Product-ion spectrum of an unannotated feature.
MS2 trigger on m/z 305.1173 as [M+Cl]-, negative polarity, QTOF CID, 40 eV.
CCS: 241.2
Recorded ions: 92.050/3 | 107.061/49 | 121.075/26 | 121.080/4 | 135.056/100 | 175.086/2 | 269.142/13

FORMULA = C15H18N4O
SMILES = NCc1cccc(NC(=O)C2CCc3cncn3C2)c1
